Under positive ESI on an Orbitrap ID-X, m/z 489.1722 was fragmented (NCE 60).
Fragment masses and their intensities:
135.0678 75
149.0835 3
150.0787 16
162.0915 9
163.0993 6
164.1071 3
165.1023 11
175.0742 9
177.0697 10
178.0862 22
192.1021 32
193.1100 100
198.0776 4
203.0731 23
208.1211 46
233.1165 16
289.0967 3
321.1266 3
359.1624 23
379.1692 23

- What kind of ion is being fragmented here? [M+H]+
- What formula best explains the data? C22H25FN6O4S
- Which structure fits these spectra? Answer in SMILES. COc1cc(N2CCOCC2)ccc1Nc1ncc(F)c(Nc2ccccc2NS(C)(=O)=O)n1
